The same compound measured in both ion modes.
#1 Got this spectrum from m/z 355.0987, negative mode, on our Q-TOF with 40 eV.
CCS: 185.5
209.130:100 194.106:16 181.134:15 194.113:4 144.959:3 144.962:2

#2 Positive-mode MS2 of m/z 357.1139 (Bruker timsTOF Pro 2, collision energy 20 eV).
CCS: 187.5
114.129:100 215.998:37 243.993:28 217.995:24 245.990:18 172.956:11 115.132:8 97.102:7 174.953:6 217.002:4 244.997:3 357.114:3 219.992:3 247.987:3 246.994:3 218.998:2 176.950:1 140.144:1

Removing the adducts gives 356.1060 from 355.0987 as [M-H]-, 356.1066 from 357.1139 as [M+H]+.
Question: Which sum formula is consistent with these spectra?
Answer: C17H22Cl2N2O2
Question: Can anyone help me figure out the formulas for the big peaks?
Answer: from the [M-H]- precursor, 209.130 C11H17N2O2-; 194.106 C10H14N2O2-; 181.134 C10H17N2O-
Question: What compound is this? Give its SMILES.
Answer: c1cc(Cl)c(Cl)c(C(=O)NC(C)C(=O)NC2CCCCCC2)c1
